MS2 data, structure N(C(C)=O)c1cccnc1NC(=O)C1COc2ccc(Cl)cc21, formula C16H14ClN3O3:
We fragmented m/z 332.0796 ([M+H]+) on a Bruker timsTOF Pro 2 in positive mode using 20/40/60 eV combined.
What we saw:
30-100%	110.072 [C5H8N3+]	125.016 [C7H6Cl+]	152.082 [C7H10N3O+]	153.010 [C8H6ClO+]	290.070 [C14H13ClN3O2+]
5-30%	89.039 [C7H5+]	93.045 [C5H5N2+]	134.072 [C7H8N3+]	332.080 [C16H15ClN3O3+]
0-5%	99.000 [C5H4Cl+]	120.056 [C6H6N3+]	272.059 [C14H11ClN3O+]
Collision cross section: 171.1
